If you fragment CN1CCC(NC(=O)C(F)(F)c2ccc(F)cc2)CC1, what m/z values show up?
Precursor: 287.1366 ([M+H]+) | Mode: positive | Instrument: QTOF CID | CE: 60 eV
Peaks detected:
TALL, > 30 %: 82.066,93.058,96.082,98.098,108.082,145.027 | MEDIUM, 5–30 %: 70.067,80.051,81.059,83.074,92.051,94.066,107.074,110.085,122.041,125.108
